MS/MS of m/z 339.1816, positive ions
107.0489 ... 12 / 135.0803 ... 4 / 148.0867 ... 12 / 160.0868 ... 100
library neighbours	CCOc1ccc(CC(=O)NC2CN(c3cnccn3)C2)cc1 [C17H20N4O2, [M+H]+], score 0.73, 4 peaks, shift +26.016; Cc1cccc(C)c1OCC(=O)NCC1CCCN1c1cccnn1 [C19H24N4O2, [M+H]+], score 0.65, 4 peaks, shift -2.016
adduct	[M+H]+
neutral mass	338.1743
candidate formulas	C19H22N4O2 (+0.1 ppm), C14H25F3N4S (-2.6 ppm), C13H28Cl2N6 (-2.7 ppm), C14H22F4N4O (+4.0 ppm), C12H19FN10O (+4.7 ppm); 20 CHNOPSFCl formulas within 5 ppm
formula	C19H22N4O2
fragments	160.0868 C9H10N3+; 148.0867 C8H10N3+; 135.0803 C9H11O+; 107.0489 C7H7O+
rdbe	11
smiles	C(C)Oc1ccc(CC(=O)NCCc2nc3cccnc3n2C)cc1
name	2-(4-ETHOXYPHENYL)-N-(2-{3-METHYL-3H-IMIDAZO[4,5-B]PYRIDIN-2-YL}ETHYL)ACETAMIDE
instrument	Orbitrap ID-X
collision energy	NCE 60
